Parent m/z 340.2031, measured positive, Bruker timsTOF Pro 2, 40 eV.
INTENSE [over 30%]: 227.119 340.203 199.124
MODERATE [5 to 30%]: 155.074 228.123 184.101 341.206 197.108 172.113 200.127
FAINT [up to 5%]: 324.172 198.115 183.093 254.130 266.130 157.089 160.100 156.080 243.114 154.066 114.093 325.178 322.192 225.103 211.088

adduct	[M+H]+
formula	C20H25N3O2
smiles	CN(C)c1ccc(-c2cncc(C(=O)N3CCC(C)(O)CC3)c2)cc1
name	1-{5-[4-(dimethylamino)phenyl]pyridine-3-carbonyl}-4-methylpiperidin-4-ol
